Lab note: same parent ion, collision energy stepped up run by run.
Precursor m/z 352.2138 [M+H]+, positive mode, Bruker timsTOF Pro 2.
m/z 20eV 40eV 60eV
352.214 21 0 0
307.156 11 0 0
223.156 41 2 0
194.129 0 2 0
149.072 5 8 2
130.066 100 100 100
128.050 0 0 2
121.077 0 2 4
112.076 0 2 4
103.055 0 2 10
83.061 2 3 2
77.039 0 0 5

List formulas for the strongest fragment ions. 307.156 C18H19N4O+, 223.156 C11H19N4O+, 130.066 C9H8N+. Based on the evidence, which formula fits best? C20H25N5O. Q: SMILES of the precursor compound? CCN1C(=O)CC(CNCc2cccc3[nH]ccc23)C1c1nccn1C. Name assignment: (4S,5R)-1-ethyl-4-({[(1H-indol-4-yl)methyl]amino}methyl)-5-(1-methyl-1H-imidazol-2-yl)pyrrolidin-2-one.
